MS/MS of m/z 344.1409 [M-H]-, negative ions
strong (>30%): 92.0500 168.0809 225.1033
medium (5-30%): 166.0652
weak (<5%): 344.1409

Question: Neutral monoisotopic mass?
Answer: 345.1477
Question: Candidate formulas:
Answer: C21H19N3O2 (+1.3 ppm), C18H23ClF3N (+3.1 ppm), C12H25ClFN3O5 (+4.3 ppm); 31 CHNOPSFCl formulas within 5 ppm
Question: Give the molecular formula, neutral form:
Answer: C21H19N3O2
Question: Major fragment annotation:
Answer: 225.1033 C14H13N2O-; 92.0500 C6H6N-
Question: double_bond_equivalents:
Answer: 14
Question: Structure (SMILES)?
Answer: CN(C(=O)c1cccc(NC(=O)Nc2ccccc2)c1)c1ccccc1
Question: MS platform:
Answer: Orbitrap ID-X
Question: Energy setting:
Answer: stepped or merged NCE 15/20/60
